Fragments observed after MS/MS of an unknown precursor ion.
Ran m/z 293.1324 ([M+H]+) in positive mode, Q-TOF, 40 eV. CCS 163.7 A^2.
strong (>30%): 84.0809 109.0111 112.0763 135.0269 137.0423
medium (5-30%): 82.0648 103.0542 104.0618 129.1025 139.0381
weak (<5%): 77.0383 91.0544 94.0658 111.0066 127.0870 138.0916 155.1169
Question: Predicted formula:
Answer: C15H20N2O2S
Question: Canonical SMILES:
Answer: CC(Sc1ccccc1)C(=O)N1CCC(C(N)=O)CC1
Question: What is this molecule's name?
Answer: 1-[2-(phenylsulfanyl)propanoyl]piperidine-4-carboxamide
